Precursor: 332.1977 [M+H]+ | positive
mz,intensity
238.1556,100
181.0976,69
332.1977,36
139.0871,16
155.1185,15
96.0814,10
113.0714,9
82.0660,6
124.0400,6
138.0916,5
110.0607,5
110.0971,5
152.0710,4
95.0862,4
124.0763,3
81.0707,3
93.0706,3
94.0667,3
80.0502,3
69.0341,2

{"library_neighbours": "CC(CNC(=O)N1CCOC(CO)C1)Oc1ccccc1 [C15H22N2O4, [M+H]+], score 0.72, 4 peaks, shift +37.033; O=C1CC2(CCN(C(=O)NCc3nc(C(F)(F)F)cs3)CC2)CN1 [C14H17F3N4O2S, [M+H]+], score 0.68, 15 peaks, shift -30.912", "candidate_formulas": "C16H30NO4P (-2.5 ppm), C18H25N3O3 (+2.5 ppm), C16H27F2N3S (+3.2 ppm), C18H28ClF2N (+7.8 ppm); 24 CHNOPSFCl formulas within 10 ppm", "formula": "C18H25N3O3", "fragments": "238.1556 C12H20N3O2+, 181.0976 C9H13N2O2+, 139.0871 C7H11N2O+", "rdbe": "8", "groups": "lactam; urea; benzene ring; piperidine", "smiles": "CC(CNC(=O)N1CCC2(CC1)CNC(=O)C2)Oc1ccccc1", "instrument": "Bruker timsTOF Pro 2", "collision_energy": "20/40/60 eV combined", "ccs": "188.9"}
